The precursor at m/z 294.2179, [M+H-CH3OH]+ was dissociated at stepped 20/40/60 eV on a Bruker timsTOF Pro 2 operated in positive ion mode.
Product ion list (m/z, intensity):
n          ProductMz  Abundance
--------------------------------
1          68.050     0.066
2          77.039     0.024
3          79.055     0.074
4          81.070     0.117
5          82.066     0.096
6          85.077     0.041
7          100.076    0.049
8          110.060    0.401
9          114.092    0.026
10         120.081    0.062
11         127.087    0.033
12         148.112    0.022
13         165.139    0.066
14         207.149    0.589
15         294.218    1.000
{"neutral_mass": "325.2365", "candidate_formulas": "C17H31N3O3 (+0.9 ppm), C15H33F2N3S (+1.6 ppm), C10H28FN9O2 (+5.7 ppm), C17H31F4N (-7.5 ppm); 12 CHNOPSFCl formulas within 10 ppm", "formula": "C17H31N3O3", "fragments": "207.149 C12H19N2O+, 110.060 C6H8NO+, 82.066 C5H8N+, 81.070 C6H9+, 79.055 C6H7+", "smiles": "COC1CCC(NC2CC(=O)N(CCN3CCOCC3)C2)CC1"}
